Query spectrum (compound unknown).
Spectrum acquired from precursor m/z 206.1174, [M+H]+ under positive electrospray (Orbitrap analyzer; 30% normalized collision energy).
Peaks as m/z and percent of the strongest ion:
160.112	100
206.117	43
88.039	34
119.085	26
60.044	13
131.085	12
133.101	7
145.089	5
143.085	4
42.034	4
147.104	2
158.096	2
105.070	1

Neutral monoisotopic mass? 205.1103. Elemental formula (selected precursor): C12H16NO2+. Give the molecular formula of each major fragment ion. 160.112 C11H14N+; 145.089 C10H11N+; 143.085 C11H11+; 133.101 C10H13+; 131.085 C10H11+; 119.085 C9H11+; 88.039 C3H6NO2+; 60.044 C2H6NO+. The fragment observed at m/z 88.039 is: C3H6NO2+. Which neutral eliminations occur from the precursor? CH2O2 (formic acid (or H2O + CO)) to 160.112, C2H5NO2 (glycine) to 131.085. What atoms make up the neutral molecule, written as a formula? C12H15NO2. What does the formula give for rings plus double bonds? 6. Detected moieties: carboxylic acid, tertiary amine, benzene ring. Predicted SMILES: Cc1cccc2c1CCN(CC(=O)O)C2.
